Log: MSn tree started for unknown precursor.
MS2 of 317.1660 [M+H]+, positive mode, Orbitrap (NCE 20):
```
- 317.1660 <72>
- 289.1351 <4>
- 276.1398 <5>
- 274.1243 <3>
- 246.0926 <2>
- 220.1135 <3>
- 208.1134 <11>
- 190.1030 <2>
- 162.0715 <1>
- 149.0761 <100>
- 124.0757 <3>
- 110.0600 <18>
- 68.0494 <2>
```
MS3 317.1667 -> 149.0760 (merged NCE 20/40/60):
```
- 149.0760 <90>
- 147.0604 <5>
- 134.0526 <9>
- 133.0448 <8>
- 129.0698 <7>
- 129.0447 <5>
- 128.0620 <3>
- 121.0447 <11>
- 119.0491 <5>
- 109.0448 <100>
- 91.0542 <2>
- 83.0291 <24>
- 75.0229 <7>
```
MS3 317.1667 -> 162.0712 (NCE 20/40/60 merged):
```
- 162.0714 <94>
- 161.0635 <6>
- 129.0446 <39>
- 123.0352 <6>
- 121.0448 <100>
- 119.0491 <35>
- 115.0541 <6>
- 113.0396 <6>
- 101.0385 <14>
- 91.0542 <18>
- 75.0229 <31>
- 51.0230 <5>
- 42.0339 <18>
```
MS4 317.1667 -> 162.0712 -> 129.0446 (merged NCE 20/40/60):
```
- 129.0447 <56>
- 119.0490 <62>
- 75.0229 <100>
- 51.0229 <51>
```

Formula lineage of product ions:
C18H22FN2O2+ -(C8H12N2O2)-> C10H10F+
C18H22FN2O2+ -(C8H13NO2)-> C10H9FN+
formula: C18H21FN2O2
smiles: c1ccc(F)cc1C1(C(=O)N(C)Cc2c(C)noc2C)CCC1
